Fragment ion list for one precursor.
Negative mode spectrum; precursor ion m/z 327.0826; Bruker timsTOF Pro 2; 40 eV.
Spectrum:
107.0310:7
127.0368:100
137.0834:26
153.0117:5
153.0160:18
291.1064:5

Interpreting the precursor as [M+Cl]- gives M = 327.0826 - 34.9694, i.e. 292.1132 Da.
Mass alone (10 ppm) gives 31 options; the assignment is C14H14F2N4O, error -1.3 ppm, RDBE 9.
Which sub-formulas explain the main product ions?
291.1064 C14H13F2N4O-, loss of hydrogen chloride (ClH)
153.0160 C8H3F2O-, loss of C6H11ClN4
137.0834 C6H9N4-, loss of C8H5ClF2O
127.0368 C7H5F2-, loss of C7H9ClN4O
Matched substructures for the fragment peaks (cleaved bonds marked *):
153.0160 *C(=O)Cc1ccc(F)c(F)c1
137.0834 *Nc1nnc2n1CCCC2
127.0368 *Cc1ccc(F)c(F)c1
So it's O=C(Cc1ccc(F)c(F)c1)Nc1nnc2n1CCCC2, which fits C14H14F2N4O.
